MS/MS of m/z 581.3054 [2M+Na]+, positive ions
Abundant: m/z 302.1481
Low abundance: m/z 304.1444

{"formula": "C14H21N3O3", "precursor_ion": "C28H42N6NaO6+", "fragments": "302.1481 C14H21N3NaO3+", "instrument": "Bruker timsTOF Pro 2", "collision_energy": "20 eV", "ccs": "233.1"}
